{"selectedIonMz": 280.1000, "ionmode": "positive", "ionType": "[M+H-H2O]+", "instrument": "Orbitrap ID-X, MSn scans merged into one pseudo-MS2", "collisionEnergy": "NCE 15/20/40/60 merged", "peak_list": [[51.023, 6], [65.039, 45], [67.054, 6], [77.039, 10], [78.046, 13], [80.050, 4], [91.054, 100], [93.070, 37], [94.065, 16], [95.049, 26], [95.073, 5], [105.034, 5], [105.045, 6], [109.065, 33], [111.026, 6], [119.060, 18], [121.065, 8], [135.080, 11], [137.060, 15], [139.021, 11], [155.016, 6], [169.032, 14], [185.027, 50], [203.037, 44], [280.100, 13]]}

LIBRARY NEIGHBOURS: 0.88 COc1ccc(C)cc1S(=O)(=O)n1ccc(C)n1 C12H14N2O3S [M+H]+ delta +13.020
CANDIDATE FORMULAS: C12H21F2NOS2 (+0.1 ppm), C9H17ClF5N3 (+0.6 ppm), C14H19NO4S (-0.6 ppm), C15H12FN5O (+2.4 ppm), C15H20FNS2 (+3.9 ppm); 15 CHNOPSFCl formulas within 5 ppm
FORMULA: C14H19NO4S
GROUPS: alcohol, methoxy, sulfonamide, benzene ring
SMILES: COc1ccc(C)cc1S(=O)(=O)N1CC(O)(C2CC2)C1
